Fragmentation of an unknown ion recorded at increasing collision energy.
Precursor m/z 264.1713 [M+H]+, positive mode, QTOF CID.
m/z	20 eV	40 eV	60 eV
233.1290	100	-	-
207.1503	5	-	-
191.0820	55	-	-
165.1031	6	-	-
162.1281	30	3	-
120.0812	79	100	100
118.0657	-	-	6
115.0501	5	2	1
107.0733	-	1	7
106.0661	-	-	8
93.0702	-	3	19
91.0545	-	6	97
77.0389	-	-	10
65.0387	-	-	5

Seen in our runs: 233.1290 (C13H17N2O2+) tops the low-energy scan, 120.0812 (C8H10N+) tops the high-energy scan.
- Elemental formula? C14H21N3O2
- Please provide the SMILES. CNC(=O)NC(=O)CN(c1ccccc1C)C(C)C
